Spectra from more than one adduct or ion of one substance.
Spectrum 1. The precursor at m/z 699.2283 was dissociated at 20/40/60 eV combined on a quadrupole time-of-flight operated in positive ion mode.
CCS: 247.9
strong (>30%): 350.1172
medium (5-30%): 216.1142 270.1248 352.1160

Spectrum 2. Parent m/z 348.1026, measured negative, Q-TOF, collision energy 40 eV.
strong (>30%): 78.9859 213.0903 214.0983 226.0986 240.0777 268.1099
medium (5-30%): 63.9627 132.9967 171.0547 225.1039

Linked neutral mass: 349.1105 from 699.2283 as [2M+H]+; 349.1099 from 348.1026 as [M-H]-
formula: C16H19N3O4S
fragments: from the [2M+H]+ precursor, 350.1172 C16H20N3O4S+, 270.1248 C15H16N3O2+, 216.1142 C12H14N3O+
smiles: CCc1cc(=O)[nH]c(-c2cccc(NC(=O)CCS(C)(=O)=O)c2)n1
